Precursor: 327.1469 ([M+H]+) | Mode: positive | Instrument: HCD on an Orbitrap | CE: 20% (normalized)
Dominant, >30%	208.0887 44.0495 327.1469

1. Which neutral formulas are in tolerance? C16H23ClN2O3 (-0.3 ppm), C11H20F2N4O5 (-1.7 ppm), C12H24FN2O5P (-3.3 ppm); 18 CHNOPSFCl formulas within 5 ppm
2. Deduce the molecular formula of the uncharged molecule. C16H23ClN2O3
3. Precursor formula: C16H24ClN2O3+
4. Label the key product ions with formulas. 208.0887 C12H15ClN+; 44.0495 C2H6N+
5. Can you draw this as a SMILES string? COC(=O)NCCOC(c1cccc(Cl)c1)C1CCCNC1
